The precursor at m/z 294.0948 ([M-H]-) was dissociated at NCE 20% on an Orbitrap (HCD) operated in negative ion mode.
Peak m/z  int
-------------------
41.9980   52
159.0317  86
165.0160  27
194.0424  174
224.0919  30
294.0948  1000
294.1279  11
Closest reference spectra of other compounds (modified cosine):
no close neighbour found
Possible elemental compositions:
C10H18F5NOS (-2.9 ppm), C12H16F3NO4 (-3.6 ppm), C12H22ClNO3S (+4.0 ppm); 20 CHNOPSFCl formulas within 5 ppm
Formula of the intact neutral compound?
C12H16F3NO4
Structure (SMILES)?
CC(C)(C)OC(=O)N1CCC(=O)C(C(=O)C(F)(F)F)C1
